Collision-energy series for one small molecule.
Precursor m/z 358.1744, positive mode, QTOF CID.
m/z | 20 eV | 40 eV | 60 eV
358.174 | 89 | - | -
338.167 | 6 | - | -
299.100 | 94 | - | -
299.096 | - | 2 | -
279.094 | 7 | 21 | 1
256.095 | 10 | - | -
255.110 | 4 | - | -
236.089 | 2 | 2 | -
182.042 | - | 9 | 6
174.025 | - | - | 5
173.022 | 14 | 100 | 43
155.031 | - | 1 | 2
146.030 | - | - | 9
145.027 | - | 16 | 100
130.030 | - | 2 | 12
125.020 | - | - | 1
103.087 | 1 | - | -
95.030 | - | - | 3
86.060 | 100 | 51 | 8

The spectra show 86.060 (C4H8NO+) as the strongest signal at low energy, with 145.027 (C7H4F3+) taking its place at high energy.
Adduct	[M+H]+
Fragments	299.100 C14H14F3N2O2+, 279.094 C14H13F2N2O2+, 173.022 C8H4F3O+, 145.027 C7H4F3+, 86.060 C4H8NO+
Formula	C17H22F3N3O2
Smiles	CCN(C)C(=O)NC1CCN(C(=O)c2ccccc2C(F)(F)F)CC1
